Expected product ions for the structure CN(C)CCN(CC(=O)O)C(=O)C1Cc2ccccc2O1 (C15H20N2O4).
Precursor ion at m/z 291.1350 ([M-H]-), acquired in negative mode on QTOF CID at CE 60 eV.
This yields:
133.066	999	C9H9O-
119.050	515	C8H7O-
117.035	330	C8H5O-
93.034	221	C6H5O-
106.041	152	C7H6O-
107.049	86	C7H7O-
131.050	62	C9H7O-
115.055	49	C9H7-
132.058	22	C9H8O-
